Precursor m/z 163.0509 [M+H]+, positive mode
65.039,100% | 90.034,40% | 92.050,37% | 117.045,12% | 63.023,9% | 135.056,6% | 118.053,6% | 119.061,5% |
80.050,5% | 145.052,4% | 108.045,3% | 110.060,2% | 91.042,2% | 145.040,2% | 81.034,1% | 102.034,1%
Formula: C8H6N2O2
Neutral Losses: CO (carbon monoxide) to 135.056, CO2 (carbon dioxide) to 119.061, CH2O2 (formic acid (or H2O + CO)) to 117.045
Smiles: O=C(O)c1cccc2[nH]ncc12
Name: 1H-Indazole-4-carboxylic Acid
Instrument: Orbitrap ID-X
Collision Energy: NCE 60%
